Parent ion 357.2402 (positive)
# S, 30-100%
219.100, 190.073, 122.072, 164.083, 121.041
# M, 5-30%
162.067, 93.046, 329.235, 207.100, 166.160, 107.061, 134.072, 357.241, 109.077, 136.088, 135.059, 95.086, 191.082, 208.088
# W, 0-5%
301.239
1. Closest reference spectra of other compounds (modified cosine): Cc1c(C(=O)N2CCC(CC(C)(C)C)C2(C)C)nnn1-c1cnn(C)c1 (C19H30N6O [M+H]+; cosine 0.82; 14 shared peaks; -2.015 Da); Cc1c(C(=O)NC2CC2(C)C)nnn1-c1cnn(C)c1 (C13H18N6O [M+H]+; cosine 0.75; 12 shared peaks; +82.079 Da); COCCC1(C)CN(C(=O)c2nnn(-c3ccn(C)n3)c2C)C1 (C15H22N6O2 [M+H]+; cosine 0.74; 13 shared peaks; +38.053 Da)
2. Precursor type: [M+H]+
3. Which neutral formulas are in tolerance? C11H30ClFN10 (+0.5 ppm), C19H28N6O (+1.3 ppm), C18H32N2O5 (+5.1 ppm); 28 CHNOPSFCl formulas within 10 ppm
4. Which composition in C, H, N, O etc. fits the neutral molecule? C19H28N6O
5. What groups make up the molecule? amide; pyrazole
6. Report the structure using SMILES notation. Cc1c(C(=O)N2CC3(CCCCC3)C2C(C)C)nnn1-c1ccn(C)n1
7. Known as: 2-[5-methyl-1-(1-methyl-1H-pyrazol-3-yl)-1H-1,2,3-triazole-4-carbonyl]-1-(propan-2-yl)-2-azaspiro[3.5]nonane
8. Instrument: Bruker timsTOF Pro 2
9. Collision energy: stepped 20/40/60 eV
10. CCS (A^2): 191.7
